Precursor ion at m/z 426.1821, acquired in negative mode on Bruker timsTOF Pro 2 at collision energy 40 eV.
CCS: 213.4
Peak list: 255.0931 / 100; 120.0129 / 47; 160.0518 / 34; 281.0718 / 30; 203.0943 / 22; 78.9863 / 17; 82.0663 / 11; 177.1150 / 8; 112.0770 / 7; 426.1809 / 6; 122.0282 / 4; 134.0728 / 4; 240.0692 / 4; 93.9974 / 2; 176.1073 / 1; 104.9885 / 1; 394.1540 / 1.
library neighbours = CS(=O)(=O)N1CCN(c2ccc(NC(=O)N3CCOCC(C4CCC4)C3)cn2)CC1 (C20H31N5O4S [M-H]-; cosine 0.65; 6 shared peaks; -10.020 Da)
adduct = [M-H]-
candidate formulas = C18H29N5O5S (+1.0 ppm), C15H31Cl2N7O3 (+6.6 ppm), C15H33N5O5S2 (-6.9 ppm); 124 CHNOPSFCl formulas within 10 ppm
formula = C18H29N5O5S
fragments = 281.0718 C11H13N4O3S-; 160.0518 C8H6N3O-; 120.0129 C3H6NO2S-
smiles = COCCC1COCCN1C(=O)Nc1ccc(N2CCN(S(C)(=O)=O)CC2)nc1
name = N-[6-(4-methanesulfonylpiperazin-1-yl)pyridin-3-yl]-3-(2-methoxyethyl)morpholine-4-carboxamide
